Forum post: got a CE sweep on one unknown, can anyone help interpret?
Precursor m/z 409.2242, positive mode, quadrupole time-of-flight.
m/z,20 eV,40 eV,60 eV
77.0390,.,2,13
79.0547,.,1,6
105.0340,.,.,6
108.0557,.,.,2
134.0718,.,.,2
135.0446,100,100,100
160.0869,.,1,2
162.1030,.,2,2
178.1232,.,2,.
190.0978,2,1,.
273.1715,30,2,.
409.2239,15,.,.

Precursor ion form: [M+H]+
Formula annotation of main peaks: 273.1715 C15H21N4O+, 135.0446 C8H7O2+, 77.0390 C6H5+
Empirical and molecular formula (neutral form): C23H28N4O3
Q: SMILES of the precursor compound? O=C(C1CCN(c2ncccn2)CC1)N(Cc1ccc2c(c1)OCO2)C1CCCC1
